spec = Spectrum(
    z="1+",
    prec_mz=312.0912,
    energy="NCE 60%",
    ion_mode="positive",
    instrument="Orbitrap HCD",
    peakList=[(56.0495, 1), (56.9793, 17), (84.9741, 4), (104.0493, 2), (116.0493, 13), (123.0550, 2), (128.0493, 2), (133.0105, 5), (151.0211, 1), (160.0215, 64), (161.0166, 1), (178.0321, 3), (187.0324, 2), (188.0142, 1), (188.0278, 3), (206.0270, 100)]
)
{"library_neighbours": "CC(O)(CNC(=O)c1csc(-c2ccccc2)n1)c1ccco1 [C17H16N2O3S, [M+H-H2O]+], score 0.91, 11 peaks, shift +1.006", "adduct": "[M+H]+", "candidate_formulas": "C15H13N5OS (-0.5 ppm), C9H15ClF5N3O (+5.0 ppm), C10H8F3N9 (-5.0 ppm); 26 CHNOPSFCl formulas within 5 ppm", "formula": "C15H13N5OS", "groups": "amide, benzene ring, thiazole", "smiles": "O=C(c1csc(-c2ccccc2)n1)N1CC(n2nccn2)C1"}
